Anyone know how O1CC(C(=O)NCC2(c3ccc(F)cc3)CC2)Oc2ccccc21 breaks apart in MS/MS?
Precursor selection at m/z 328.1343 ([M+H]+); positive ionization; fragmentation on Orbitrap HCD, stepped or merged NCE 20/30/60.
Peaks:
strong (>30%): 109.045 [C7H6F+] 135.044 [C8H7O2+] 149.076 [C10H10F+] 166.103 [C10H13FN+]
medium (5-30%): 43.018 [C2H3O+] 79.054 [C6H7+] 107.049 [C7H7O+] 328.133
